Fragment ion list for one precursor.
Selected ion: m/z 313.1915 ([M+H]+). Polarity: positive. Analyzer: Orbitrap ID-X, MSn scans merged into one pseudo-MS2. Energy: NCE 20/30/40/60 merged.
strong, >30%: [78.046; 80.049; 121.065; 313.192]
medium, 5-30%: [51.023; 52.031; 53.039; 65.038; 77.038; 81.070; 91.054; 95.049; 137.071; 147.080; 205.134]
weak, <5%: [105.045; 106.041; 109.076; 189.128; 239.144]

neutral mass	312.1838
fragments	205.134 C12H17N2O+, 137.071 C7H9N2O+, 121.065 C8H9O+, 95.049 C6H7O+, 91.054 C7H7+, 80.049 C5H6N+, 78.046 C6H6+, 77.038 C6H5+
formula	C19H24N2O2
rdbe	9
smiles	COc1ccc(C2CCCCN(C(=O)Cn3cccc3)C2)cc1
